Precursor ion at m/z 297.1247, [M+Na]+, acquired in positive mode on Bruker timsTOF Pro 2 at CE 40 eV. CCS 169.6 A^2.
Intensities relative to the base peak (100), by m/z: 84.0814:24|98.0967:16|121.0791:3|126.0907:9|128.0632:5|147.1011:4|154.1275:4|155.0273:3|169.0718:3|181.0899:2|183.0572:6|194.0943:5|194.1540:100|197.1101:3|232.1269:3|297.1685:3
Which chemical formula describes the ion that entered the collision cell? C12H22N2NaO3S+
Formula: C12H22N2O3S
What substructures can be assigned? amide; sulfonamide; pyrrolidine
Give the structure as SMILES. NS(=O)(=O)CC1CCCN1C(=O)C1CCCCC1
What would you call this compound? (1-cyclohexanecarbonylpyrrolidin-2-yl)methanesulfonamide
